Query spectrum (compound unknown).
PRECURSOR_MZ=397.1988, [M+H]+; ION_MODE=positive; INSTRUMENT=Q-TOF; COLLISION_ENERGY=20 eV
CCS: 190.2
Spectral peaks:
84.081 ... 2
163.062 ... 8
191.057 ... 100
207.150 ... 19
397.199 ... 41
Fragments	207.150 C12H19N2O+, 191.057 C8H7N4O2+, 163.062 C7H7N4O+
Formula	C20H24N6O3
Smiles	COc1cccc(NC2CCN(C(=O)Cn3cnc4c(cnn4C)c3=O)CC2)c1
